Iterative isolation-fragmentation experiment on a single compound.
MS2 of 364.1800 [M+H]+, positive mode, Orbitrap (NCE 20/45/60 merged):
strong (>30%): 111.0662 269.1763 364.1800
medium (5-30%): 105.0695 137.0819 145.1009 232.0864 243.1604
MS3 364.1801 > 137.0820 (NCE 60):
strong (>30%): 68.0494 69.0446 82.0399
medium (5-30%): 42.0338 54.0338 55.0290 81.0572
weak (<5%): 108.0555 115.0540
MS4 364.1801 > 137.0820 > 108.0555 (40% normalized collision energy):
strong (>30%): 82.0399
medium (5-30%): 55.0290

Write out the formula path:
C17H26N5O2S+ -(C11H17NO2S)-> C6H9N4+ -(CH3N)-> C5H6N3+
Composition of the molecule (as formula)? C17H25N5O2S. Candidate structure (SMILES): Cc1ccc(C2CCN(c3nnc(C(C)NS(C)(=O)=O)n3C)C2)cc1.
